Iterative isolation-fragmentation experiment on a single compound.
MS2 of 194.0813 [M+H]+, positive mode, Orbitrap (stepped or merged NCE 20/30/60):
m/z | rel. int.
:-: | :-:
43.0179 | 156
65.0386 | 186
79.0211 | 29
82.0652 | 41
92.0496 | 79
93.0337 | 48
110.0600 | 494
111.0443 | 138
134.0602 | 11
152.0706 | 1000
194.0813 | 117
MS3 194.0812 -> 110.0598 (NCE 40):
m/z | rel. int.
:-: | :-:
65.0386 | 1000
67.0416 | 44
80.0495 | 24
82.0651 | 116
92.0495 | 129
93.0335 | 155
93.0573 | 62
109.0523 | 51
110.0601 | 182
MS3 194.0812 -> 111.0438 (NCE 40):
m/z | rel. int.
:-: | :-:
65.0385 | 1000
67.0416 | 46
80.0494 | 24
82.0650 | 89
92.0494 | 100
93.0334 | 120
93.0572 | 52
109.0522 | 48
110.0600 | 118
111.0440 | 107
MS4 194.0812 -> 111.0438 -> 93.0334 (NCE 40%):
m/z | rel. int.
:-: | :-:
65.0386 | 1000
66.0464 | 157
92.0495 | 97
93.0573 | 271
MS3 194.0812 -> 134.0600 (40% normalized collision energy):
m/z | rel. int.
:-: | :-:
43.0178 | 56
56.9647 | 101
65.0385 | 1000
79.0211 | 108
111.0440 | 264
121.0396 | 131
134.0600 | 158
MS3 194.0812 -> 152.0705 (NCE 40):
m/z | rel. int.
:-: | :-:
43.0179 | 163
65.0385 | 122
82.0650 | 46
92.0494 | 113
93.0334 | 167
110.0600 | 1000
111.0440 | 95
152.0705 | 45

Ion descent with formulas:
C10H12NO3+ -(C4H4O2)-> C6H8NO+
C10H12NO3+ -(C2H4O2)-> C8H8NO+
C10H12NO3+ -(C2H2O)-> C8H10NO2+
Suggest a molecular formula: C10H11NO3
Predicted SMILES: c1cc(NC(C)=O)ccc1OC(C)=O
Record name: Diacetamate
